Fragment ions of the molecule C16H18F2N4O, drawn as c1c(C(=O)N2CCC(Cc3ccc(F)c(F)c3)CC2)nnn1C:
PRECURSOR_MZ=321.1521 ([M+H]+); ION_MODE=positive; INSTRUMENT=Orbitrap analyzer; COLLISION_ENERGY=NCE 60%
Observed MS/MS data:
strong (>30%): 84.0441 [C4H6NO+]
medium (5-30%): 127.0351 [C7H5F2+] 42.0337 [C2H4N+] 56.0493 [C3H6N+] 70.0649 [C4H8N+] 82.0649 [C5H8N+] 68.0492 [C4H6N+]
weak (<5%): 82.0285 [C4H4NO+]
